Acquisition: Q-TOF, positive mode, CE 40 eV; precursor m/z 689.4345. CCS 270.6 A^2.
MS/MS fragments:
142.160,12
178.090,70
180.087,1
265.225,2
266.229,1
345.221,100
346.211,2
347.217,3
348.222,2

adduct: [2M+H]+
formula: C17H32N2O3S
groups: sulfone; urea
smiles: CC1(C)CCCC(CNC(=O)NC2CCCC(S(C)(=O)=O)C2)C1
